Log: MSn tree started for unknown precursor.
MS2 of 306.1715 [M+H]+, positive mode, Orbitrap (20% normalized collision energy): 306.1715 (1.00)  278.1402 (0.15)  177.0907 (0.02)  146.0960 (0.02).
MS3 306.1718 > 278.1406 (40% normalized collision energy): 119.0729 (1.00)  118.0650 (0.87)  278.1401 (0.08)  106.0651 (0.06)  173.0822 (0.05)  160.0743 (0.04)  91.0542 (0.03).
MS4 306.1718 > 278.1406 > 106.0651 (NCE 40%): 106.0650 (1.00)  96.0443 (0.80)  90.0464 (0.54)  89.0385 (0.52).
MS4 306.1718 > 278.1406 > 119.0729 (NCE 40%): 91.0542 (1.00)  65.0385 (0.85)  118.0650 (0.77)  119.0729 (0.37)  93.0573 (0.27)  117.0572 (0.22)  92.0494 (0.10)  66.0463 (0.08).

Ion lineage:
C18H20N5+ -(C2H4)-> C16H16N5+ -(C9H8N4)-> C7H8N+
C18H20N5+ -(C2H4)-> C16H16N5+ -(C8H7N4)-> C8H9N+
Formula: C18H19N5. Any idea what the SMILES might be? c1cc(NCc2ccc(C3CCC3)nc2)cc(-c2ncn[nH]2)c1.
